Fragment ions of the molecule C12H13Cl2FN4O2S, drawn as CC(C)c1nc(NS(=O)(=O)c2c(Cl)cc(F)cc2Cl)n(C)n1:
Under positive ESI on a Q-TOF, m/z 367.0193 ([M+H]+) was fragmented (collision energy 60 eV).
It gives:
70.0657 14
83.0611 10
97.0512 2
97.0763 2
112.0877 15
125.0828 48
139.0986 100
